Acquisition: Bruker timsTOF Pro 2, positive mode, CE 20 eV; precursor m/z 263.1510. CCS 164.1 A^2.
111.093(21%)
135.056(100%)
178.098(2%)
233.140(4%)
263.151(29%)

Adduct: [M+H]+
Candidate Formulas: C13H18N4O2 (+2.9 ppm), C12H23ClN2O2 (-4.1 ppm), C13H26OS2 (+4.6 ppm), C8H18F4N4O (+7.8 ppm), C12H22O6 (+8.0 ppm); 8 CHNOPSFCl formulas within 10 ppm
Formula: C13H18N4O2
Precursor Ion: C13H19N4O2+
Fragments: 233.140 C12H17N4O+, 135.056 C7H7N2O+, 111.093 C6H11N2+
Groups: amide, pyrazole
Name: 1-(3-{4H,5H,6H-pyrrolo[1,2-b]pyrazole-3-carbonyl}imidazolidin-1-yl)propan-1-one
Smiles: CCC(=O)N1CCN(C(=O)c2cnn3c2CCC3)C1
